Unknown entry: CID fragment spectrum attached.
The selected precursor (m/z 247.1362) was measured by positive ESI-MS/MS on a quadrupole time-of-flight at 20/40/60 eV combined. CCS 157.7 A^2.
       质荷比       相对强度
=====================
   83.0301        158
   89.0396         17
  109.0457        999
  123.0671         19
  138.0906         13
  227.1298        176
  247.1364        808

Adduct [M+H]+ -> M = 247.1362 - 1.0073 = 246.1289 Da
Searched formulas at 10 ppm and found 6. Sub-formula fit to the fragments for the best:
C10H16F2N4O -1.2 ppm, 100%
C13H15FN4 +3.4 ppm, 100%
C12H20ClFN2 -4.0 ppm, 26%
C7H17F3N4O2 -5.8 ppm, 13%
C12H19FO4 +8.9 ppm, 27%
Result: C13H15FN4 (+3.4 ppm, RDBE 8). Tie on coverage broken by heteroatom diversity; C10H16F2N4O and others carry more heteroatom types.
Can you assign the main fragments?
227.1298 C13H15N4+, loss of hydrogen fluoride (FH)
109.0457 C7H6F+, loss of C6H10N4; fluorobenzyl
Substructure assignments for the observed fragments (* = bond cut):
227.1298 *c1ccc(CNc2nnc(C3CC3)n2C)cc1
109.0457 *Cc1ccc(F)cc1
Verdict: c1cc(CNc2nnc(C3CC3)n2C)ccc1F (formula C13H15FN4).
